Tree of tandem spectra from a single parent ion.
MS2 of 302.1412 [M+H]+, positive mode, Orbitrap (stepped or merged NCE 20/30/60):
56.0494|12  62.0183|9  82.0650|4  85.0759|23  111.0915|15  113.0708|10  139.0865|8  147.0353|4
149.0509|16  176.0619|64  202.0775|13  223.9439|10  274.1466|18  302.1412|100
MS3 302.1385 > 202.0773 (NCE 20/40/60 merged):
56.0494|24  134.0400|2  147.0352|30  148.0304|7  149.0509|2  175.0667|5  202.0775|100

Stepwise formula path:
C15H17FN5O+ -(C4H8N2O)-> C11H9FN3+
formula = C15H16FN5O
smiles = C1(N2CCNC(=O)C2)CN(c2ncnc3ccc(F)cc23)C1
